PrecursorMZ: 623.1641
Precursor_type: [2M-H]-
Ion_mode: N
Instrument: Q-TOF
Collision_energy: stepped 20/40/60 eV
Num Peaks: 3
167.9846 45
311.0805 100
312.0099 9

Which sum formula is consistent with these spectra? C10H15F3N4O2S. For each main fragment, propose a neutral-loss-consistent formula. 167.9846 C3HF3N3S-. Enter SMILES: CC(C)(O)C(C)(C)NC(=O)Nc1nnc(C(F)(F)F)s1.
